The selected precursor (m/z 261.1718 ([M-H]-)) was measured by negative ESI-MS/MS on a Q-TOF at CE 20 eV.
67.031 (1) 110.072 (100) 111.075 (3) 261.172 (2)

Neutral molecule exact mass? 262.1794. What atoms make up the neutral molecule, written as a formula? C14H22N4O. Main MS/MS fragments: 110.072 C5H8N3-. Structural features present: urea; pyrazole. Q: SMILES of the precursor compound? CN(Cc1cc[nH]n1)C(=O)NCC1(C2CC2)CCC1.
